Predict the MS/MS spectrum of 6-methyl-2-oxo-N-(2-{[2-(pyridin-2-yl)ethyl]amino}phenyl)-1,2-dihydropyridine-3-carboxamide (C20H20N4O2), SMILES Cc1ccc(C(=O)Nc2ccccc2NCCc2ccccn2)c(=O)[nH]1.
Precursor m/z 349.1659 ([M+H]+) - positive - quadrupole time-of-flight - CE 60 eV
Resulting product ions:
136.0400 100
108.0449 22
106.0655 16
80.0496 11
78.0338 6
94.0654 5
220.0878 4
208.0873 3
238.0984 2
226.0976 2
121.0765 2
CCS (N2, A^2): 182.5
